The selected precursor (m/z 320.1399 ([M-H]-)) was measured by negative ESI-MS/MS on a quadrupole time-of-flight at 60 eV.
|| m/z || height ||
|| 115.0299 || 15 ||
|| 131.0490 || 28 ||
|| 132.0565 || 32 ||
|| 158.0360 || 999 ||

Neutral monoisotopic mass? 321.1477
Possible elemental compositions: C11H23N5O4S (+0.3 ppm), C19H19N3O2 (-1.7 ppm), C11H20FN5O5 (+7.3 ppm); 33 CHNOPSFCl formulas within 10 ppm
Deduce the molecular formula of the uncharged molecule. C19H19N3O2
Count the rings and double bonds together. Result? 12
Give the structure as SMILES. O=C(Nc1nc2ccccc2[nH]1)C1(c2ccccc2)CCOCC1
Identified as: N-(1H-1,3-benzodiazol-2-yl)-4-phenyloxane-4-carboxamide
